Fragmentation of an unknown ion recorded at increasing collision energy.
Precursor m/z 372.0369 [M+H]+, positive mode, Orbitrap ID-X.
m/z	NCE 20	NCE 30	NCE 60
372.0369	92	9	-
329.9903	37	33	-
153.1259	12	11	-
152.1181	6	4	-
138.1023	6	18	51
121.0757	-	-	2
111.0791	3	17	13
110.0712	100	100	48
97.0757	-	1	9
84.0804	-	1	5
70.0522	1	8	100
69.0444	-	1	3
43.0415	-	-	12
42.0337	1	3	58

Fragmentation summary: 329.9903 C11H13BrN3O2S+; 153.1259 C8H15N3+; 138.1023 C7H12N3+; 111.0791 C5H9N3+; 110.0712 C5H8N3+. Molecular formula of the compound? C14H18BrN3O2S. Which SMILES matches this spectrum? Brc1ccc(S(=O)(=O)Nc2c(C)nn(C(C)C)c2C)cc1.
